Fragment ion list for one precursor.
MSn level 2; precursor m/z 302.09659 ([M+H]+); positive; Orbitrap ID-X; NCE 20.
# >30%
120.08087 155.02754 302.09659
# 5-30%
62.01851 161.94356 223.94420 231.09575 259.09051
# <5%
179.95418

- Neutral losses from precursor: CHNO (isocyanic acid) to 259.09051
- Elemental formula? C15H15N3O2S
- Structure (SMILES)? C1(=O)NC(C)(c2ccccc2)C(=O)N1c1nc(C)c(C)s1
